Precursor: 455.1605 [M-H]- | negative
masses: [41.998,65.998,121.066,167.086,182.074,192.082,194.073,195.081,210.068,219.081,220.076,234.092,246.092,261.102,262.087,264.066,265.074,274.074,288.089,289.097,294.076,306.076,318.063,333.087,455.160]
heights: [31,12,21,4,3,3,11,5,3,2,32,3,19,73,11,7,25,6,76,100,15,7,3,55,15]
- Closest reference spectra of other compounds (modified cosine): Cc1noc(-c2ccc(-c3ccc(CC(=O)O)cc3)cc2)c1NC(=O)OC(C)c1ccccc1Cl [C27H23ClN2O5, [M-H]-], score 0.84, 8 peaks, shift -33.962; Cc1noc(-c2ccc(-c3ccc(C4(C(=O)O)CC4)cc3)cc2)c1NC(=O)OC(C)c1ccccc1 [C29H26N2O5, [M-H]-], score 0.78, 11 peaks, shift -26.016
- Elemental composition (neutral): C27H24N2O5
- Fingerprint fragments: 41.998 = cyanate
- What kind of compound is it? Benzene and substituted derivatives / Biphenyls and derivatives
- What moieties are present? carboxylic acid, carbamate, benzene ring
- Structure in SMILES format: c1cccc(C(C)OC(=O)Nc2c(C)noc2-c2ccc(-c3ccc(CC(=O)O)cc3)cc2)c1
- Which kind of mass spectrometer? Orbitrap ID-X, MSn scans merged into one pseudo-MS2
- Which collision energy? stepped or merged NCE 20/30/40/60
